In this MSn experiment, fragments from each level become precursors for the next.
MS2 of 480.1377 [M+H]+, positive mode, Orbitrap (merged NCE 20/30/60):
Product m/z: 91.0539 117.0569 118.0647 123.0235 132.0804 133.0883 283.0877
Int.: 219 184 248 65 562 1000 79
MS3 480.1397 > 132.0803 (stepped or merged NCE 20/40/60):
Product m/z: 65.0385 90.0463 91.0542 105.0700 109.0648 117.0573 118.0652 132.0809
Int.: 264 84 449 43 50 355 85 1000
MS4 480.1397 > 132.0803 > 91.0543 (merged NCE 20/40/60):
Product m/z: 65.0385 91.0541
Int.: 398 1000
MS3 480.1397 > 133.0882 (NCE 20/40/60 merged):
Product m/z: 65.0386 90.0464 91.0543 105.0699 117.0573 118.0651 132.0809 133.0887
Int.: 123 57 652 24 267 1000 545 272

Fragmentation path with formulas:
C25H23FN3O4S+ -(C16H13FN2O4S)-> C9H10N+ -(C2H3N)-> C7H7+
C25H23FN3O4S+ -(C16H12FN2O4S)-> C9H11N+
1. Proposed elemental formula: C25H22FN3O4S
2. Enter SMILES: CC1Cc2ccccc2N1S(=O)(=O)c1ccc(F)c(C(=O)Nc2ccc3c(c2)CCC(=O)N3)c1
